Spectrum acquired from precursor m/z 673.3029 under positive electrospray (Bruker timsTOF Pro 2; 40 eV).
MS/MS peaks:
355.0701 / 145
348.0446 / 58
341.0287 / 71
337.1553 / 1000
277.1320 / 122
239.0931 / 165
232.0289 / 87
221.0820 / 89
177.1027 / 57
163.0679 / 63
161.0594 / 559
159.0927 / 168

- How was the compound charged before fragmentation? [2M+H]+
- Neutral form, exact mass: 336.1474
- State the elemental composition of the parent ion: C40H41N4O6+
- Formula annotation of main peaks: 337.1553 C20H21N2O3+, 277.1320 C18H17N2O+, 177.1027 C10H13N2O+, 161.0594 C10H9O2+, 159.0927 C10H11N2+
- Annotate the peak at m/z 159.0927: C10H11N2+
- Top-ranked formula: C20H20N2O3
- double_bond_equivalents: 12
- What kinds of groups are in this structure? amide; lactam; benzene ring
- Tentative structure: c1ccc2c(c1)N(C)C(=O)CCN2C(=O)c1ccccc1OC1CC1
